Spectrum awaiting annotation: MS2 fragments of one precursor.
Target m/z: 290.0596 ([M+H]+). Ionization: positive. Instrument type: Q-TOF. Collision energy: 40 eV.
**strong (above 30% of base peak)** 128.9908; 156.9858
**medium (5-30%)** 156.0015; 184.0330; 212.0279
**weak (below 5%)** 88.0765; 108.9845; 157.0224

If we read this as [M+H]+, the neutral should be 290.0596 - 1.0073 = 289.0523 Da.
Formula: C12H13ClFNO4, +2.1 ppm, RDBE 6 (one of 50 candidates at 10 ppm).
Main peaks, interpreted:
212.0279 C10H8ClFNO+, loss of C2H6O3
184.0330 C9H8ClFN+, loss of C3H6O4
156.9858 C7H3ClFO+, loss of C5H11NO3
156.0015 C7H4ClFN+, loss of C5H10O4
128.9908 C6H3ClF+, loss of C6H11NO4
108.9845 C6H2Cl+, loss of C6H12FNO4
88.0765 C4H10NO+, loss of C8H4ClFO3
The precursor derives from 2-[(4-chloro-3-fluorophenyl)formamido]-3-methoxy-2-methylpropanoic acid (C12H13ClFNO4), SMILES COCC(C)(NC(=O)c1ccc(Cl)c(F)c1)C(=O)O.
